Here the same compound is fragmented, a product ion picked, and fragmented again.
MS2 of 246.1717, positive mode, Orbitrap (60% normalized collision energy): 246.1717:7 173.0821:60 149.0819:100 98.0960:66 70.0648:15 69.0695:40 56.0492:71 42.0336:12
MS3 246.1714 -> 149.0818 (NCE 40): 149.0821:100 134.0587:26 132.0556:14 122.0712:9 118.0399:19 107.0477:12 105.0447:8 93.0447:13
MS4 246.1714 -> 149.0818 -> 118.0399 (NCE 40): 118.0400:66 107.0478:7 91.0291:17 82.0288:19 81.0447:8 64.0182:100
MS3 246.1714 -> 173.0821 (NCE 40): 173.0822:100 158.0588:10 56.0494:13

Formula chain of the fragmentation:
C13H20N5+ -(C6H11N)-> C7H9N4+ -(CH5N)-> C6H4N3+
C13H20N5+ -(C4H11N)-> C9H9N4+
How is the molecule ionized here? [M+H]+
Which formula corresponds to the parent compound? C13H19N5
Which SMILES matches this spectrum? CC1CCNCC1N(C)c1ncnc2[nH]ccc12
